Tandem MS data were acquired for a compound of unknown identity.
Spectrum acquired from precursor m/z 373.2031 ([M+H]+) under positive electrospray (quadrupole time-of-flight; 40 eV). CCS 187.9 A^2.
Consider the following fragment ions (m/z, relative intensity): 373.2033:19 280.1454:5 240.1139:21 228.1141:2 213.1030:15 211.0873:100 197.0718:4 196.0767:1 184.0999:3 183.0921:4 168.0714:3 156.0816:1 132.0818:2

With [M+H]+ as the ion type, we get M = 373.2031 - 1.0073 = 372.1958.
For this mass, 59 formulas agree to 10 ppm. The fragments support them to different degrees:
C20H25FN4O2 -0.9 ppm, 97%
C11H27F2N8O2P -1.2 ppm, 98%
C23H24N4O +2.2 ppm, 97%
Candidate C23H24N4O preferred (+2.2 ppm, RDBE 14); candidates such as C11H27F2N8O2P achieve the same coverage only with more heteroatom kinds.
Fragments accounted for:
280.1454 C17H18N3O+, loss of C6H7N
240.1139 C14H14N3O+, loss of C9H11N
213.1030 C13H13N2O+, loss of C10H12N2
211.0873 C13H11N2O+, loss of C10H14N2
197.0718 C12H9N2O+, loss of C11H16N2
183.0921 C12H11N2+, loss of C11H14N2O
Fragment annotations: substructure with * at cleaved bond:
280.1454 *C1CCN(C(=O)c2ccc(N(C)c3ccccc3)nc2)C1
213.1030 *C(=O)c1ccc(N(C)c2ccccc2)nc1
211.0873 *C(=O)c1ccc(N(C)c2ccccc2)nc1
197.0718 *C(=O)c1ccc(N(*)c2ccccc2)nc1
Identity: N-methyl-N-phenyl-5-[3-(phenylamino)pyrrolidine-1-carbonyl]pyridin-2-amine, C23H24N4O, structure CN(c1ccccc1)c1ccc(C(=O)N2CCC(Nc3ccccc3)C2)cn1.
